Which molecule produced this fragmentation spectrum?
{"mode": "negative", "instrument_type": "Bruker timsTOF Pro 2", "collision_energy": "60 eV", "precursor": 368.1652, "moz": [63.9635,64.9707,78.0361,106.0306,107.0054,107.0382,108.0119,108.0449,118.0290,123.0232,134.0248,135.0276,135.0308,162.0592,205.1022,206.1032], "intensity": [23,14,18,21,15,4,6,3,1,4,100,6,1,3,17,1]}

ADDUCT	[M-H]-
NEUTRAL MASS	369.1722
PRECURSOR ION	C17H26N3O4S-
FRAGMENTS	134.0248 C7H4NO2-, 123.0232 C2H7N2O2S-, 107.0382 C6H5NO-, 107.0054 C2H5NO2S-, 106.0306 C6H4NO-, 78.0361 C5H4N-, 64.9707 HO2S-, 63.9635 O2S-
FORMULA	C17H27N3O4S
RDBE	6
GROUPS	amide, methoxy, sulfonamide, benzene ring
SMILES	COc1ccc(NC(=O)CN(CC)S(=O)(=O)N2CCCCCC2)cc1
